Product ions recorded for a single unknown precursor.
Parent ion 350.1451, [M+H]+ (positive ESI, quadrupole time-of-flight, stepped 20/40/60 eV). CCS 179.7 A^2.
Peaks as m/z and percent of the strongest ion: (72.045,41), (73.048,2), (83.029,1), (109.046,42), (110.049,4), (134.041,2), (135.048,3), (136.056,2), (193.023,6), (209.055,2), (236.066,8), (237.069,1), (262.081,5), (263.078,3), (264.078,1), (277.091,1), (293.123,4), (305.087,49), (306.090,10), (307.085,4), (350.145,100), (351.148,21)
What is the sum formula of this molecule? C16H20FN5OS. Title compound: 4-{5-[(2-fluorophenyl)methyl]-1,3,4-thiadiazol-2-yl}-N,N-dimethylpiperazine-1-carboxamide. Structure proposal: CN(C)C(=O)N1CCN(c2nnc(Cc3ccccc3F)s2)CC1.
